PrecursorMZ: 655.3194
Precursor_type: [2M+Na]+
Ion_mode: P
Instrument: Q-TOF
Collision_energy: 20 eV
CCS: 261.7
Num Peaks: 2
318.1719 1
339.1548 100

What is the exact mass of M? 316.1648. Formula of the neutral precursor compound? C15H20N6O2. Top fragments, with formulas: 339.1548 C15H20N6NaO2+.
